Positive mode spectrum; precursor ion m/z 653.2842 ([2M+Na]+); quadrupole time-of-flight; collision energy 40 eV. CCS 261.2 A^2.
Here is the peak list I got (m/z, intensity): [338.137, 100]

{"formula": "C18H21NO4", "fragments": "338.137 C18H21NNaO4+", "rdbe": "9"}
